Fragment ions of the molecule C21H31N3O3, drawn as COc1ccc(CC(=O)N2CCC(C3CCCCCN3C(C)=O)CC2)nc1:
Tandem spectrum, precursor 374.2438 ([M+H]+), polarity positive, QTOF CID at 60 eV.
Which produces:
Product m/z;Abundance;ion
150.0553;999;C8H8NO2+
98.0969;345;C6H12N+
118.0291;219;C7H4NO+
135.0320;116;C7H5NO2+
166.1595;116;C11H20N+
90.0342;91;C6H4N+
81.0704;78;C6H9+
95.0861;65;C7H11+
